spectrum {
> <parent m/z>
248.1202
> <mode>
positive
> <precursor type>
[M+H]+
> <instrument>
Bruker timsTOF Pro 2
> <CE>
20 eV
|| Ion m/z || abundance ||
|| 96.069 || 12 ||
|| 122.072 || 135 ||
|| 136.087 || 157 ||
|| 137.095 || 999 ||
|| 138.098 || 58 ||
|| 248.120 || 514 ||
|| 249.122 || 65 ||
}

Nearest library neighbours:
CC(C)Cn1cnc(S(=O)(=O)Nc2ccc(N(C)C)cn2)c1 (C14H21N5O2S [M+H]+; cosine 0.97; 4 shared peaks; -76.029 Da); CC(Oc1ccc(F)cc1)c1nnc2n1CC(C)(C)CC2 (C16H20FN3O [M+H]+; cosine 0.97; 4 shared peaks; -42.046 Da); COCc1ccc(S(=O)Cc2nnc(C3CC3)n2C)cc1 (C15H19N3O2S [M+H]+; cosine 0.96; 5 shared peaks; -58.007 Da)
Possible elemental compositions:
C13H14FN3O (+3.4 ppm), C12H19ClFNO (-4.0 ppm), C6H11F2N9 (+9.6 ppm); 11 CHNOPSFCl formulas within 10 ppm
Elemental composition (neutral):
C13H14FN3O
Annotated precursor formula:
C13H15FN3O+
Write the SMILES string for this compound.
Cn1c(COc2cccc(F)c2)nnc1C1CC1
